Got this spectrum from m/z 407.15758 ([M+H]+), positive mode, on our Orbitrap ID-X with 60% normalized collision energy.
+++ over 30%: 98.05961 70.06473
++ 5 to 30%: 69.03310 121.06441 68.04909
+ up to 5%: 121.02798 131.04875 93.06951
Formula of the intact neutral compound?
C21H21F3N2O3
Structure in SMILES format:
CCOc1ccccc1C(=O)N(CN1CCCC1=O)c1cccc(C(F)(F)F)c1
